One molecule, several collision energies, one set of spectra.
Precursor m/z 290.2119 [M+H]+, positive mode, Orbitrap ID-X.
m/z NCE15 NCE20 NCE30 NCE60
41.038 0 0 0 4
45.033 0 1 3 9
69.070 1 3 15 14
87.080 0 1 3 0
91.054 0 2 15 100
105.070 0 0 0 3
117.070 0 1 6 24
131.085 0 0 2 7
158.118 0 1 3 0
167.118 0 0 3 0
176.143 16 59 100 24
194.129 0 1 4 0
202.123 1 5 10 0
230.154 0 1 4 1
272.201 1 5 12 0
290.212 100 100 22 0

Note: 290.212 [C18H28NO2+] is the top peak at low CE, replaced by 91.054 [C7H7+] once the energy is high.
Label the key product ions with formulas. 272.201 C18H26NO+, 202.123 C13H16NO+, 176.143 C12H18N+, 117.070 C9H9+, 91.054 C7H7+, 69.070 C5H9+
Proposed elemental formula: C18H27NO2
Structural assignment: C(C)(C)C(O)CC(=O)N1CCC(Cc2ccccc2)CC1
